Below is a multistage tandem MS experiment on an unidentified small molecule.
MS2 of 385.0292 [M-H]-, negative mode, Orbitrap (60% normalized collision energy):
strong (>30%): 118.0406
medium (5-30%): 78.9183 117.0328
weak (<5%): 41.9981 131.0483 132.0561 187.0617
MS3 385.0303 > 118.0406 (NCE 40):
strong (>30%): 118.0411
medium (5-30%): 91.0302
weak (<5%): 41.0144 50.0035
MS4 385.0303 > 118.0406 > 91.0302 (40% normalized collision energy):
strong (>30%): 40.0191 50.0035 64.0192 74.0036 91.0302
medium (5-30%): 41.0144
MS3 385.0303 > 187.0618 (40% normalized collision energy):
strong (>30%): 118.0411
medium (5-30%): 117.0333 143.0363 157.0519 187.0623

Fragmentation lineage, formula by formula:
C17H14BrN4O2- -(C11H10BrNO2)-> C6H4N3- -(CHN)-> C5H3N2-
C17H14BrN4O2- -(C8H7BrO)-> C9H7N4O-
Composition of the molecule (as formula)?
C17H15BrN4O2
Predicted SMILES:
O=C(c1ccc2[nH]cnc2n1)N1CCOC(c2ccc(Br)cc2)C1
Which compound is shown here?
2-(4-bromophenyl)-4-{3H-imidazo[4,5-b]pyridine-5-carbonyl}morpholine
